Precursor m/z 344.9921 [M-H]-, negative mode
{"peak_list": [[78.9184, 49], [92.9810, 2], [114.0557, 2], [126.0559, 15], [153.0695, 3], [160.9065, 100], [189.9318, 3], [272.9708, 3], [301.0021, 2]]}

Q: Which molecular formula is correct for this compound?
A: C12H15BrN2O3S
Q: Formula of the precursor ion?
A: C12H14BrN2O3S-
Q: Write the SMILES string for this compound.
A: C1(C(=O)O)CCCN1CC(=O)NCc1cc(Br)cs1
Q: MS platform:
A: Bruker timsTOF Pro 2
Q: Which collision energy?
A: 40 eV
Q: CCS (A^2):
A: 173.3
